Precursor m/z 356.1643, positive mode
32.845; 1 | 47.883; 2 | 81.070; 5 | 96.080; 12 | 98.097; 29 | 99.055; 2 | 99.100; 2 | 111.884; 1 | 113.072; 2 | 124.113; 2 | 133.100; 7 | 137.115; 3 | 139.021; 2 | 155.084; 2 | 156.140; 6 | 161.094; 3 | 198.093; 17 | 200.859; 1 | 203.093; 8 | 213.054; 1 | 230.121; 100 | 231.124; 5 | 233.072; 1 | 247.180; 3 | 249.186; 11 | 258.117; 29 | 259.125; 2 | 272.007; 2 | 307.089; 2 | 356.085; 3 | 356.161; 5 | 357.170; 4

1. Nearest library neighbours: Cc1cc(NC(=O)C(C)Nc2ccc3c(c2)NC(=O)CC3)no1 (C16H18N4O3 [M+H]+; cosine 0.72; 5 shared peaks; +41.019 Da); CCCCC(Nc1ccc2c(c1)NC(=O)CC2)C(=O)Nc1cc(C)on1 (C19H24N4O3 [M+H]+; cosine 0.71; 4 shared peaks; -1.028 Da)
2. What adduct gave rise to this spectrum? [M+H]+
3. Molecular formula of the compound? C16H25N3O4S
4. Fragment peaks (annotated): 258.117 C12H20NO3S+, 230.121 C11H20NO2S+, 98.097 C6H12N+
5. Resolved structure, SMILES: C1(OC)CN(C(=O)CSC(C)C(=O)Nc2cc(C)on2)CCC1C
6. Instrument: Bruker timsTOF Pro 2
7. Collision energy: 20/40/60 eV combined
8. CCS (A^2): 183.9
